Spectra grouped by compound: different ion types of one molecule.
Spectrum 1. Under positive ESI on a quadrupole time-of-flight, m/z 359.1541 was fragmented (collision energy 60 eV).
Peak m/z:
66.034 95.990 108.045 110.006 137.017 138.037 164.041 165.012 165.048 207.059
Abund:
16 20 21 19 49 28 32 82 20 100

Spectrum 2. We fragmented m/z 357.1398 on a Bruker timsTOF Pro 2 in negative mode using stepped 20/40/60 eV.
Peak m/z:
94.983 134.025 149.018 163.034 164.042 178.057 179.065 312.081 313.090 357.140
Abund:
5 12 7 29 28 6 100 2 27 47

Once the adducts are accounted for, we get 358.1468 from 359.1541 as [M+H]+, 358.1471 from 357.1398 as [M-H]-.
Formula	C18H22N4O2S
Fragments	from the [M-H]- precursor, 313.090 C16H15N3O2S-, 179.065 C9H11N2S-, 164.042 C8H8N2S-, 163.034 C8H7N2S-, 134.025 C7H4NO2-
Smiles	CC(C)c1nn(C)c2sc(C(=O)Nc3ccc(OCCN)cc3)cc12
